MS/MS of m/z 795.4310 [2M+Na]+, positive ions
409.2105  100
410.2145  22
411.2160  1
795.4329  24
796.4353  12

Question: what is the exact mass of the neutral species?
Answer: 386.2206
Question: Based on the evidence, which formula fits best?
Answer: C22H30N2O4
Question: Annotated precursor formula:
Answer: C44H60N4NaO8+
Question: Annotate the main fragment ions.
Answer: 409.2105 C22H30N2NaO4+
Question: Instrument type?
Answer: Bruker timsTOF Pro 2
Question: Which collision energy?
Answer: 20 eV
Question: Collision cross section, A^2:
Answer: 276.0
